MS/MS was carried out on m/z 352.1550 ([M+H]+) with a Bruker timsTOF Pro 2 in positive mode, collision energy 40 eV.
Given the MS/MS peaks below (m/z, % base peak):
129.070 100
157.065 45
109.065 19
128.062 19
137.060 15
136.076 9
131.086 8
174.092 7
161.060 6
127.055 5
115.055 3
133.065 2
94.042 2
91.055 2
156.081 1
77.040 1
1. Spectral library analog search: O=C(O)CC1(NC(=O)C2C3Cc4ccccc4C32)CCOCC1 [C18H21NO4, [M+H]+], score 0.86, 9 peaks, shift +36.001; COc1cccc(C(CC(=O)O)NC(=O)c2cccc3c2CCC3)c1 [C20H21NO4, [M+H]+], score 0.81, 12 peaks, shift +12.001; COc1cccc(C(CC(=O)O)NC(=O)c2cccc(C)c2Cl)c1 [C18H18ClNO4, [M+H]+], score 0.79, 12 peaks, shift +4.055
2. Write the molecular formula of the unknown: C21H21NO4
3. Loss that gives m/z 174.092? C10H10O3
4. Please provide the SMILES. COc1cccc(C(CC(=O)O)NC(=O)C2C3Cc4ccccc4C32)c1
5. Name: 3-({1H,1aH,6H,6aH-cyclopropa[a]inden-1-yl}formamido)-3-(3-methoxyphenyl)propanoic acid
